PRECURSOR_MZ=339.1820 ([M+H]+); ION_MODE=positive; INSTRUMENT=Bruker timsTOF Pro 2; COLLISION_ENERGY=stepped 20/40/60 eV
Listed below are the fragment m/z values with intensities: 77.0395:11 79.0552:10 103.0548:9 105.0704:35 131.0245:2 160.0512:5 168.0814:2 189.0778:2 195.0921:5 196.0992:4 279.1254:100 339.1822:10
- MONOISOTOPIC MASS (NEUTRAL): 338.1743
- Composition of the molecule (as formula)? C19H22N4O2
- Hydrogen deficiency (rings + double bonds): 11
- Give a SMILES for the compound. Cc1noc(-c2ccnc(NCc3cccc(COC(C)C)c3)c2)n1
